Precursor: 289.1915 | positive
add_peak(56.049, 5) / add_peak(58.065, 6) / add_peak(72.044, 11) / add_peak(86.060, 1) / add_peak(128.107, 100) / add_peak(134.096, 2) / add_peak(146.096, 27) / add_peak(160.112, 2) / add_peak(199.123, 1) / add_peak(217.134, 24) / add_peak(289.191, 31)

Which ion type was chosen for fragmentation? [M+H]+. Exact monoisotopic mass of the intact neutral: 288.1838. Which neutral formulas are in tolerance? C10H24N8S (-0.8 ppm), C17H24N2O2 (+1.5 ppm), C14H25FN2O3 (-2.4 ppm), C12H25ClN6 (+4.5 ppm); 7 CHNOPSFCl formulas within 5 ppm. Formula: C17H24N2O2. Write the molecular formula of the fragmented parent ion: C17H25N2O2+. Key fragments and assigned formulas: 217.134 C13H17N2O+; 146.096 C10H12N+; 128.107 C7H14NO+; 72.044 C3H6NO+; 58.065 C3H8N+; 56.049 C3H6N+. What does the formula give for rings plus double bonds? 7. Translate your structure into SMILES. CC1(C)COCCN1CC(=O)Nc1ccc2c(c1)CCC2. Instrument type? Orbitrap ID-X. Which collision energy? 30% (normalized).
